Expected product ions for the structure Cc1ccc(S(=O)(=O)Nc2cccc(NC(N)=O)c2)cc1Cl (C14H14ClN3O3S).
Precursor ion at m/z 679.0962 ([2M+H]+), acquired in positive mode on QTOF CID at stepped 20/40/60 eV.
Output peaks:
#  Mass  Abundance
1  134.0479  134
2  340.0520  1000
CCS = 246.0
